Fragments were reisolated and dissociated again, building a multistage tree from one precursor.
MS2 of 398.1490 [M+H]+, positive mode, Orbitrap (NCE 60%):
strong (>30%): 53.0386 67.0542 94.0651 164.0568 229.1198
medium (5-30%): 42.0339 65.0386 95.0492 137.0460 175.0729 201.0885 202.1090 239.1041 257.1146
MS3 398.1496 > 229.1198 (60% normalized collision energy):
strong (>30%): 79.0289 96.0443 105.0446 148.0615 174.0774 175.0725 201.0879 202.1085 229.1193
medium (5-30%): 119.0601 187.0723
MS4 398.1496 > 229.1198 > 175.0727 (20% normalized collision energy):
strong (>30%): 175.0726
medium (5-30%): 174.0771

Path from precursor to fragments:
C19H21ClN7O+ -(C8H8ClNO)-> C11H13N6+ -(C4H6)-> C7H7N6+
formula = C19H20ClN7O
smiles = Cc1ccc(NC(=O)C2CCCN(c3ccc(-n4cncn4)nn3)C2)c(Cl)c1
